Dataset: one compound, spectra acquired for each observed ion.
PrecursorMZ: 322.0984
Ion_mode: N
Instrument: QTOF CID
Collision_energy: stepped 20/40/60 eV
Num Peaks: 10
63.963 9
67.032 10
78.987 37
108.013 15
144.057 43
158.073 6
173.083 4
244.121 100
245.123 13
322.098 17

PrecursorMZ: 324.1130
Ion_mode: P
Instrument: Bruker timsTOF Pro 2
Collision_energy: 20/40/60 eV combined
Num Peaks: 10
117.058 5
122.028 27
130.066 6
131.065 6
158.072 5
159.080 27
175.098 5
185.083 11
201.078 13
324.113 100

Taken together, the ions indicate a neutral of 323.1057 from 322.0984 as [M-H]-, 323.1057 from 324.1130 as [M+H]+.
Formula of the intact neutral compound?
C13H17N5O3S
Exercise: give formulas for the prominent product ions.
from the [M-H]- precursor, 244.121 C12H14N5O-; 144.057 C8H6N3-; 108.013 C2H6NO2S-; 78.987 CH3O2S-; 67.032 C3H3N2-
Candidate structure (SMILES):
CN(CC(=O)NCc1ccnc(-n2cccn2)c1)S(C)(=O)=O
